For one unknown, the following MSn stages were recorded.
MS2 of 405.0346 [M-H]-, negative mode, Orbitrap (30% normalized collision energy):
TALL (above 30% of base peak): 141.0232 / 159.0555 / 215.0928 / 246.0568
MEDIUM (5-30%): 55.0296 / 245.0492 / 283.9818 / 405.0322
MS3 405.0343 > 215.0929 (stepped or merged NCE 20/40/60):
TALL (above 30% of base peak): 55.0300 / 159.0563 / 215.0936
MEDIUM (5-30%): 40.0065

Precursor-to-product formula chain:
C18H15Cl2N4OS- -(C7H4Cl2S)-> C11H11N4O-
1. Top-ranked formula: C18H16Cl2N4OS
2. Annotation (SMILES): Cn1c(CNC(=O)c2ccccc2)nnc1SCc1ccc(Cl)c(Cl)c1
